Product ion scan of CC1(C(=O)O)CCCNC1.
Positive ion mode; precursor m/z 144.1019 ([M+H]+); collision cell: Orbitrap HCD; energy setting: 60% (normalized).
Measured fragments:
m/z: 41.038,42.034,44.049,45.033,55.054,56.049,68.049,69.070,70.065,79.054,81.070,82.065,83.073,96.081,98.096
rel_int: 0.10,0.08,0.07,0.04,0.05,0.19,0.05,0.18,1.00,0.04,0.04,0.04,0.09,0.03,0.41
annotation: C3H5+,C2H4N+,C2H6N+,C2H5O+,C4H7+,C3H6N+,C4H6N+,C5H9+,C4H8N+,C6H7+,C6H9+,C5H8N+,C5H9N+,C6H10N+,C6H12N+
